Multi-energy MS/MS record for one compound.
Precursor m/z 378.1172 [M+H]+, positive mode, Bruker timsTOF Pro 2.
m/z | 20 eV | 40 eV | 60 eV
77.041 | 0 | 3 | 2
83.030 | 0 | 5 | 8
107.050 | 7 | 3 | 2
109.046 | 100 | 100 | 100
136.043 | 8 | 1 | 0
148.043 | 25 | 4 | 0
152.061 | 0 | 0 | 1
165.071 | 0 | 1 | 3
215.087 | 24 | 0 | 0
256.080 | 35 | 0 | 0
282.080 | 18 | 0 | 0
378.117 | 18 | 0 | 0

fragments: 282.080 C13H16NO4S+, 256.080 C12H15FNO2S+, 148.043 C5H10NO2S+, 109.046 C7H6F+
formula: C19H20FNO4S
smiles: C1CS(=O)(=O)CC1N(Cc1ccccc1F)C(=O)COc1ccccc1
